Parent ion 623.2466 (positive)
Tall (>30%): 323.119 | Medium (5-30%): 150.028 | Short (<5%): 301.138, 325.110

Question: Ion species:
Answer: [2M+Na]+
Question: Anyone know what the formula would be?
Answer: C17H20N2OS
Question: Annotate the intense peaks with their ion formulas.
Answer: 323.119 C17H20N2NaOS+
Question: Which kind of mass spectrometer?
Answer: Bruker timsTOF Pro 2
Question: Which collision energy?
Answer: stepped 20/40/60 eV
Question: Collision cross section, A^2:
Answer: 245.8
